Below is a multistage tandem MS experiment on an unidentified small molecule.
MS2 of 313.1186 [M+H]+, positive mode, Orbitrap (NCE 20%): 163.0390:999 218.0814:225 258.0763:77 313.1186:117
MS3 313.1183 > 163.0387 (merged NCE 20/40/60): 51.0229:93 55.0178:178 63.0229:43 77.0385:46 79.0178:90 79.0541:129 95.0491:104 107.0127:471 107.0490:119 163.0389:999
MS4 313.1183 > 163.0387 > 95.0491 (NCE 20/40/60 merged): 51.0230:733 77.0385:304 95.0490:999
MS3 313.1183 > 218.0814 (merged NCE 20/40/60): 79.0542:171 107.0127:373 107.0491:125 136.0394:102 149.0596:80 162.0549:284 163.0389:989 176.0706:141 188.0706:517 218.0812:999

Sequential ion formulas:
C17H17N2O4+ -(C8H10N2O)-> C9H7O3+ -(C3O2)-> C6H7O+
C17H17N2O4+ -(C5H5NO)-> C12H12NO3+
Question: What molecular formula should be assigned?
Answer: C17H16N2O4
Question: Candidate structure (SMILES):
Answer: O=C(c1cccc2c1OCCO2)N1CC(Oc2ccncc2)C1
